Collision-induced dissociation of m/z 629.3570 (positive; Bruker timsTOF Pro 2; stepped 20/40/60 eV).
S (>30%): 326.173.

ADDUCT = [2M+Na]+
NEUTRAL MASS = 303.1834
FORMULA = C18H25NO3
